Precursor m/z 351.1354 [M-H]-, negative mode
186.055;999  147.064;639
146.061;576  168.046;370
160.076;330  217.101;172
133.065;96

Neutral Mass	352.1423
Formula	C20H20N2O4
Fragments	186.055 C11H8NO2-; 168.046 C11H6NO-; 160.076 C10H10NO-; 146.061 C9H8NO-; 133.065 C9H9O-
Rdbe	12
Smiles	CN(Cc1ccc(C(=O)O)cc1)C(=O)CN1C(=O)CCc2ccccc21
Name	4-{[N-methyl-2-(2-oxo-1,2,3,4-tetrahydroquinolin-1-yl)acetamido]methyl}benzoic acid
Instrument	Bruker timsTOF Pro 2
Collision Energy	40 eV
Ccs	205.9
